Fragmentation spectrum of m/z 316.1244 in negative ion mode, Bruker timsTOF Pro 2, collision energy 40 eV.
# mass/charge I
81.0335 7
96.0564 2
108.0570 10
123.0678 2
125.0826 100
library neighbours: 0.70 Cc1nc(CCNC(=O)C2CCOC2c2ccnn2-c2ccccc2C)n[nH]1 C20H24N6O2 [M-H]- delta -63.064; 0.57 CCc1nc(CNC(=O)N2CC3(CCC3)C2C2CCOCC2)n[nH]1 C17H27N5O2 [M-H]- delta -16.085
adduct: [M-H]-
formula: C15H19N5OS
fragments: 125.0826 C5H9N4-; 108.0570 C5H6N3-
smiles: N(CCCc1nc[nH]n1)C(=O)NC1CCSc2ccccc21
